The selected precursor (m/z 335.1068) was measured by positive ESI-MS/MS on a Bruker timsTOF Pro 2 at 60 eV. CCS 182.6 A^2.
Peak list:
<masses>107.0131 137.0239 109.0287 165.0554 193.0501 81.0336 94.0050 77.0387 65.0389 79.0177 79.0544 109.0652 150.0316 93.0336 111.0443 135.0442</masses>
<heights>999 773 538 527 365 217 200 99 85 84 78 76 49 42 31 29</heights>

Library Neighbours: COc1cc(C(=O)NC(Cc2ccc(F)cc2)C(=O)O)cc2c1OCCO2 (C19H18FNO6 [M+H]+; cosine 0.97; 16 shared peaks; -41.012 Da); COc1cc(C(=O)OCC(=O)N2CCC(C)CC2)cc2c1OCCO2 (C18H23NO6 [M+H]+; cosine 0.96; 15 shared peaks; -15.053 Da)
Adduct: [M+H]+
Formula: C16H18N2O4S
Fragments: 137.0239 C7H5O3+; 109.0287 C6H5O2+; 107.0131 C6H3O2+
Diagnostic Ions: 135.0442 = methylenedioxybenzyl or methoxybenzoyl, 77.0387 = phenyl
Rdbe: 9
Smiles: COc1cc(C(=O)Nc2nc(C(C)C)cs2)cc2c1OCCO2
